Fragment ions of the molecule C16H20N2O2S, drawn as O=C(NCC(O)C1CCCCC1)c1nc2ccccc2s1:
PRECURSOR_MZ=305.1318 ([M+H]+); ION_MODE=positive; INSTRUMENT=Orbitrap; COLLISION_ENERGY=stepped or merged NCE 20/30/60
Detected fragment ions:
≤ 5 %: 83.0854 [C6H11+], 136.0215 [C7H6NS+], 162.0007 [C8H4NOS+] | 5–30 %: 55.0542 [C4H7+], 81.0697 [C6H9+], 126.1276 [C8H16N+], 134.0058 [C7H4NS+], 152.0163, 205.0432 [C10H9N2OS+], 305.1303 [C16H21N2O2S+] | > 30 %: 67.0541 [C5H7+], 109.1011 [C8H13+], 179.0274 [C8H7N2OS+], 180.0113, 191.0273 [C9H7N2OS+], 287.1213 [C16H19N2OS+]
